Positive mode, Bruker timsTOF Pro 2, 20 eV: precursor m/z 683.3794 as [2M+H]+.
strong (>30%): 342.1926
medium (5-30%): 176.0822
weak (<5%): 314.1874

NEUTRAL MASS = 341.1852
FORMULA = C18H23N5O2
SMILES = O=C(Cn1nnnc1-c1ccccc1)NCC1CCOC2(CCC2)C1
